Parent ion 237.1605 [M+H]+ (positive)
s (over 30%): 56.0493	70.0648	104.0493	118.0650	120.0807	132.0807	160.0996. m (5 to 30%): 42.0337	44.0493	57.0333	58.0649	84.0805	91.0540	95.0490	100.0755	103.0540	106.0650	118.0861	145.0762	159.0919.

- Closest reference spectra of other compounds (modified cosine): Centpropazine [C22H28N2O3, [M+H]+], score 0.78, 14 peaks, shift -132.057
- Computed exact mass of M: 236.1525
- Which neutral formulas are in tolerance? C6H20N8S (+0.3 ppm), C10H21FN2O3 (-1.7 ppm), C13H20N2O2 (+3.2 ppm), C11H25O3P (-3.8 ppm), C12H25ClO2 (-4.6 ppm)
- State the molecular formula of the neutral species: C13H20N2O2
- Identify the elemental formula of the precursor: C13H21N2O2+
- Molecule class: Diazinanes / Piperazines
- Give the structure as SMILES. OCC(O)CN1CCN(c2ccccc2)CC1
- Which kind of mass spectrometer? Orbitrap ID-X
- Collision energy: NCE 60
